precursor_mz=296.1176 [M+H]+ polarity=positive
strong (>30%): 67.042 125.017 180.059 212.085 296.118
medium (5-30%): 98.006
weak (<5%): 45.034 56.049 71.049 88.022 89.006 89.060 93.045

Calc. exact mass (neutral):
295.1103
Formulas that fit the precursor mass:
C12H17N5O2S (+0.1 ppm), C12H14F5N3 (-1.6 ppm), C9H18FN5O3S (-3.8 ppm), C7H17F4N5OS (+4.5 ppm), C11H21NO6S (+4.6 ppm); 14 CHNOPSFCl formulas within 5 ppm
Elemental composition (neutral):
C12H17N5O2S
Can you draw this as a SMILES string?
CCc1nsc(N2CC(OC)CC2c2nnc(C)o2)n1
Which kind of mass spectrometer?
Orbitrap ID-X, MSn scans merged into one pseudo-MS2
CE:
stepped or merged NCE 20/30/40/60
